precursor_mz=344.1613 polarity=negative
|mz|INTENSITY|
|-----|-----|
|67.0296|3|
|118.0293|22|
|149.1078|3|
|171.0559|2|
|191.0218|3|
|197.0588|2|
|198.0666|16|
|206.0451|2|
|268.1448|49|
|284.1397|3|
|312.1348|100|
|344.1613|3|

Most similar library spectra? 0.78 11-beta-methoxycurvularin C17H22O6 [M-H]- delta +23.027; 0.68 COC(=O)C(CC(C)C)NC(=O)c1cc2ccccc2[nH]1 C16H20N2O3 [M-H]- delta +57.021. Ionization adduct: [M-H]-. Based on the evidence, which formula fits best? C18H23N3O4. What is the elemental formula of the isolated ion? C18H22N3O4-. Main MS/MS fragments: 312.1348 C17H18N3O3-, 268.1448 C16H18N3O-, 118.0293 C7H4NO-. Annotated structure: CCC(CC)n1nccc1C(=O)NC(C(=O)OC)c1cccc(O)c1. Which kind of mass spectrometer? Orbitrap ID-X. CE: 30% (normalized).
